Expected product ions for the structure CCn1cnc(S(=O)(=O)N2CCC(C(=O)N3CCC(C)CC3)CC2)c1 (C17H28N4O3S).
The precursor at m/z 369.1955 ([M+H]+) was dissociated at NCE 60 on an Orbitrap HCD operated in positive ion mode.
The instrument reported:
(177.0328;100) / (188.0488;56) "C6H10N3O2S+" / (100.1119;56) "C6H14N+" /
(82.0649;26) "C5H8N+" / (127.0322;14) / (56.0494;11) "C3H6N+" /
(143.0272;11) "C5H7N2OS+" / (67.0540;10) "C5H7+"
